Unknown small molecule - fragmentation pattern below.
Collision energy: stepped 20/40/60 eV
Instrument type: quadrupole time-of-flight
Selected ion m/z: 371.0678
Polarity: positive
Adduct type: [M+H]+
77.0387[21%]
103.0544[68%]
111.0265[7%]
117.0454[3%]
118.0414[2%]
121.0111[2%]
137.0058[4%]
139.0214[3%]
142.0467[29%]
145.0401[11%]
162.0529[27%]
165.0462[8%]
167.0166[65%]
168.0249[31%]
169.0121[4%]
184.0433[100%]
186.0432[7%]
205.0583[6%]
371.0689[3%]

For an [M+H]+ ion, the uncharged species has mass 371.0678 - 1.0073 = 370.0605 Da.
formula_candidates=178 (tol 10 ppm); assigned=C16H13F3N2O3S; error=+1.7 ppm; rdbe=10
Peak-by-peak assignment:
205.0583 C8H8F3N2O+, loss of C8H6O2S
167.0166 C8H7O2S+, loss of C8H7F3N2O
165.0462 C8H6FN2O+, loss of C8H8F2O2S
162.0529 C7H7F3N+, loss of C9H7NO3S
145.0401 C8H5N2O+, loss of C8H9F3O2S
142.0467 C7H6F2N+, loss of C9H8FNO3S
111.0265 C6H7S+, loss of C10H7F3N2O3
103.0544 C8H7+, loss of C8H7F3N2O3S
77.0387 C6H5+, loss of C10H9F3N2O3S; phenyl
The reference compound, O=C(Nc1ccccc1C(F)(F)F)NC1CS(=O)(=O)c2ccccc21, has the formula C16H13F3N2O3S.
